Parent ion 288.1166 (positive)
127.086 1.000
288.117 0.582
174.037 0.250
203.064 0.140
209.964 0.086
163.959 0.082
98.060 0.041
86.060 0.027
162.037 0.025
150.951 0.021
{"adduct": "[M+H]+", "formula": "C15H17N3OS", "fragments": "203.064 C11H11N2S+; 174.037 C10H8NS+; 127.086 C6H11N2O+; 98.060 C5H8NO+", "smiles": "CNC(=O)C1CN(Cc2nc(-c3ccccc3)cs2)C1", "instrument": "Orbitrap ID-X", "collision_energy": "20% (normalized)"}
